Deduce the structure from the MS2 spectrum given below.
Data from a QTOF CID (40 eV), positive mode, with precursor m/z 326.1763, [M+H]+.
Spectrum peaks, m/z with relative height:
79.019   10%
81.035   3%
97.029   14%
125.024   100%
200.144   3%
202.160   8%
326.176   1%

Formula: C20H23NO3
Smiles: c1(CN2CCC3(CCc4ccccc4C3)CC2)ccc(C(=O)O)o1
